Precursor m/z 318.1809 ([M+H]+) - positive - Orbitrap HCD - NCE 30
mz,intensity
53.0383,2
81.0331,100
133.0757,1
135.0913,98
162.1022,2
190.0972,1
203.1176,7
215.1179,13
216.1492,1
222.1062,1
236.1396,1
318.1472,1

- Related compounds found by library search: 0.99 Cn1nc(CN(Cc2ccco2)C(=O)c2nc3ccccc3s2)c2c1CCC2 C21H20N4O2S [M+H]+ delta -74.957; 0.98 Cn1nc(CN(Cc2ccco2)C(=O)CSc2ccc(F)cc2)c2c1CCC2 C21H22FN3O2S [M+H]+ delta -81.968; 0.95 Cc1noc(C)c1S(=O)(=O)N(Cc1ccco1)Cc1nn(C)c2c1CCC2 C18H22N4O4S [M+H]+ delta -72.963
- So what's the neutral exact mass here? 317.1739
- Formulas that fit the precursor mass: C15H25F2N3S (-0.3 ppm), C14H27ClF3NO (+0.9 ppm), C17H23N3O3 (-1.0 ppm), C12H26F3N3OS (-3.9 ppm), C14H24FN3O4 (-4.6 ppm); 14 CHNOPSFCl formulas within 5 ppm
- Which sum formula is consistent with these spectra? C17H23N3O3
- Which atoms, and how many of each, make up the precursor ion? C17H24N3O3+
- Note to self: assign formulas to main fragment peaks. 215.1179 C13H15N2O+, 135.0913 C8H11N2+, 81.0331 C5H5O+
- What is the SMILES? CCOCC(=O)N(Cc1ccco1)Cc1nn(C)c2c1CCC2
